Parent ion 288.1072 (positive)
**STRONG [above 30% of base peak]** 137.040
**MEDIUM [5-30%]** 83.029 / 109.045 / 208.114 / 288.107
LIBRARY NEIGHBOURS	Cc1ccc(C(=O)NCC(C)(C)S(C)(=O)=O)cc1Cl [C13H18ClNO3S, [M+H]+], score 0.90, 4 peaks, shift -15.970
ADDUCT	[M+H]+
CANDIDATE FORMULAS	C10H19F2NO4S (-1.3 ppm), C13H18FNO3S (+2.7 ppm), C11H20F3NS2 (+3.5 ppm), C10H16F3NO5 (+6.5 ppm); 28 CHNOPSFCl formulas within 10 ppm
FORMULA	C13H18FNO3S
DIAGNOSTIC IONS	109.045 = fluorobenzyl
SMILES	Cc1ccc(C(=O)NCC(C)(C)S(C)(=O)=O)c(F)c1
NAME	2-fluoro-N-(2-methanesulfonyl-2-methylpropyl)-4-methylbenzamide
INSTRUMENT	Bruker timsTOF Pro 2
COLLISION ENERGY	20/40/60 eV combined
CCS	159.3
